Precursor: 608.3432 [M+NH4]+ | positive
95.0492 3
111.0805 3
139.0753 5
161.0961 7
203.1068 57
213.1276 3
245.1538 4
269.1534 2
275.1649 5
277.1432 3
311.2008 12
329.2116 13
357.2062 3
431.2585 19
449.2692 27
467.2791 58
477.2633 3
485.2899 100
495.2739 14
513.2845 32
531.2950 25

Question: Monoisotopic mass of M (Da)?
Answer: 590.3091
Question: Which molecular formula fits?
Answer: C32H46O10
Question: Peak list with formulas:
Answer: 513.2845 C30H41O7+; 485.2899 C29H41O6+; 467.2791 C29H39O5+; 449.2692 C29H37O4+; 203.1068 C13H15O2+
Question: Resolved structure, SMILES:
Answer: O=C1CC2(C)C(C(C)(O)C(=O)C=CC(C)(C)OC(C)=O)C(O)CC2(C)C2CC=C(C(C)(C)C(=O)O)C(CC(=O)O)C12C
Question: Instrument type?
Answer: Orbitrap ID-X
Question: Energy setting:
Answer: NCE 20
